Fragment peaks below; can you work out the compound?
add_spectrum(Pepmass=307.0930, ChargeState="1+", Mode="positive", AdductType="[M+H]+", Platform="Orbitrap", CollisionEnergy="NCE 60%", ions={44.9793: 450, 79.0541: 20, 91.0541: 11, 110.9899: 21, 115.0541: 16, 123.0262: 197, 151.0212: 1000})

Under [M+H]+, neutral M equals 307.0930 - 1.0073 = 306.0857 Da.
Against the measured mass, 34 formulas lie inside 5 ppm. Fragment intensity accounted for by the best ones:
C15H18N2OS2 -1.1 ppm, 100%
C17H19ClOS +4.0 ppm, 100%
C16H19O2PS +4.5 ppm, 100%
Equal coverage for C15H18N2OS2 and C17H19ClOS in the MS/MS; the formula we report is C15H18N2OS2 (-1.1 ppm, RDBE 8).
Taking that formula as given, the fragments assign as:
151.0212 C8H7OS+, loss of C7H12N2S
123.0262 C7H7S+, loss of C8H12N2OS
44.9793 CHS+, loss of C14H18N2OS
Proposed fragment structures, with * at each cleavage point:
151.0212 *C(=O)c1ccccc1SC
123.0262 *c1ccccc1SC
Candidate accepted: CSc1ccccc1C(=O)Nc1nc(C(C)(C)C)cs1, C15H18N2OS2.
